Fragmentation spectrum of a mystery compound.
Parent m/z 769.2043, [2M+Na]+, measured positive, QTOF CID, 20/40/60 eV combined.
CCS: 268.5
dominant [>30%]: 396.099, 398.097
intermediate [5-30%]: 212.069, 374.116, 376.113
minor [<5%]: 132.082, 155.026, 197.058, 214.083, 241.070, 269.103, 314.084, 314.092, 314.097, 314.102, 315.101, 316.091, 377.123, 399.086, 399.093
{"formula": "C20H20ClNO4", "smiles": "COC(=O)C1c2ccccc2CCN1C(=O)C(C)Oc1ccccc1Cl"}
